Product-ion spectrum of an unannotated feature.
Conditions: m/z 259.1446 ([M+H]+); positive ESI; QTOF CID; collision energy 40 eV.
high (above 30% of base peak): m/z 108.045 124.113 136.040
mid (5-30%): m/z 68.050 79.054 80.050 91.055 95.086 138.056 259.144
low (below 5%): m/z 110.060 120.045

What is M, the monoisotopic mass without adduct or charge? 258.1368. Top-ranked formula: C15H18N2O2. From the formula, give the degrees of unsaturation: 8. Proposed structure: Cc1cc(=O)[nH]cc1C(=O)N1CC2CC=CCC2C1.
